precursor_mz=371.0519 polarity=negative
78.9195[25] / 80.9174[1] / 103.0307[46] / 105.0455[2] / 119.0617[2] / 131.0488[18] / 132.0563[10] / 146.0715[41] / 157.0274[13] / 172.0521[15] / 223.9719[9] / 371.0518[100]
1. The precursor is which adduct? [M-H]-
2. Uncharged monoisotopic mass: 372.0586
3. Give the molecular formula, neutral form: C17H17BrN4O
4. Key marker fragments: 78.9195 = bromide
5. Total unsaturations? 11
6. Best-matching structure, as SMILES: CC(NC(=O)CN(C)c1ccc(C#N)cn1)c1cccc(Br)c1
7. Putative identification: N-[1-(3-bromophenyl)ethyl]-2-[(5-cyanopyridin-2-yl)(methyl)amino]acetamide
8. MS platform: Bruker timsTOF Pro 2
9. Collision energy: stepped 20/40/60 eV
10. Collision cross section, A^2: 182.1
